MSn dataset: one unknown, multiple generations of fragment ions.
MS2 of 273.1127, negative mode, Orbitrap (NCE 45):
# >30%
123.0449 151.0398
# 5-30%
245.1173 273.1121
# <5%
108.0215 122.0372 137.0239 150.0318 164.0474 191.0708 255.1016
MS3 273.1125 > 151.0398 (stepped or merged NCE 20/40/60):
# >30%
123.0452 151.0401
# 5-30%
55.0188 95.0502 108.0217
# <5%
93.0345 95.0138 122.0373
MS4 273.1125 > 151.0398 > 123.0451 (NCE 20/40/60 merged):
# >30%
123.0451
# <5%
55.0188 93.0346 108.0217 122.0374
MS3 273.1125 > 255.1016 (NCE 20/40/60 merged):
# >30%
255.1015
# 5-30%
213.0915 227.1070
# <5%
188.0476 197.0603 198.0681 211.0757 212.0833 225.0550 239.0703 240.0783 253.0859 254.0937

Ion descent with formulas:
C16H17O4- -(C8H10O)-> C8H7O3- -(CO)-> C7H7O2-
C16H17O4- -(H2O)-> C16H15O3-
Q: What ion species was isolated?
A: [M-H]-
Q: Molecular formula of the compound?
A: C16H18O4
Q: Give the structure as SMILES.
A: CC1=C(O)C(=O)C23CC(=O)CCC2C=CC(C)C3C1=O
